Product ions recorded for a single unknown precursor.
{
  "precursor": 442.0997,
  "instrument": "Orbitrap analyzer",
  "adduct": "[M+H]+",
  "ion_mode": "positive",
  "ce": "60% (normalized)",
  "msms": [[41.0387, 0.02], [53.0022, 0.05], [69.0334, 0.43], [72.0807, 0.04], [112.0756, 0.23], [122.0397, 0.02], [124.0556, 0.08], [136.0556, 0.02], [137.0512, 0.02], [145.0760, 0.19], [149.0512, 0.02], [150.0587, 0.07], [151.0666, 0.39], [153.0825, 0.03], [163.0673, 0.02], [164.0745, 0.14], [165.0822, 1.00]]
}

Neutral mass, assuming [M+H]+: 442.0997 - 1.0073 = 441.0924 Da.
Of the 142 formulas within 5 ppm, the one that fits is C19H21ClFN3O4S (-0.2 ppm, RDBE 10).
Going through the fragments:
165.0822 C9H10FN2+, loss of C10H12ClNO4S
151.0666 C8H8FN2+, loss of C11H14ClNO4S
145.0760 C9H9N2+, loss of C10H13ClFNO4S
124.0556 C7H7FN+, loss of C12H15ClN2O4S
112.0756 C6H10NO+, loss of C13H12ClFN2O3S
69.0334 C4H5O+, loss of C15H17ClFN3O3S
53.0022 C3HO+, loss of C16H21ClFN3O3S
Annotated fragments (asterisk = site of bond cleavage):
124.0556 *c1cc(F)ccc1N(*)C
112.0756 *CCNC(=O)C(*)(C)C
69.0334 *C(=O)C(*)(C)C
Candidate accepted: c1cc(Cl)ccc1OC(C)(C)C(=O)NCCN1c2cc(F)ccc2N(C)S1(=O)=O, C19H21ClFN3O4S.
